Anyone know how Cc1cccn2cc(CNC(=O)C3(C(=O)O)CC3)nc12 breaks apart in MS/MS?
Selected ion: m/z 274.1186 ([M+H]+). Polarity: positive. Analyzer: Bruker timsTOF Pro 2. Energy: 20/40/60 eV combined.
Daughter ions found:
strong (>30%): 119.061 145.077 274.119
medium (5-30%): 92.050 230.129
weak (<5%): 162.104
